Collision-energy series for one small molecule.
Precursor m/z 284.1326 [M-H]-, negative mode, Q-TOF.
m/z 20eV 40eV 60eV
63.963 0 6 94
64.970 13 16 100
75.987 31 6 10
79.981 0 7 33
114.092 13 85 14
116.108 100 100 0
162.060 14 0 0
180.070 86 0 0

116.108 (C6H14NO-) dominates at low energy and 64.970 (HO2S-) at high energy.
- List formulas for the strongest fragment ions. 180.070 C6H14NO3S-; 162.060 C6H12NO2S-; 116.108 C6H14NO-; 114.092 C6H12NO-; 79.981 H2NO2S-; 75.987 CH2NOS-; 64.970 HO2S-; 63.963 O2S-
- What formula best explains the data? C14H23NO3S
- SMILES: CC(C)(C)C(O)CNS(=O)(=O)CCc1ccccc1
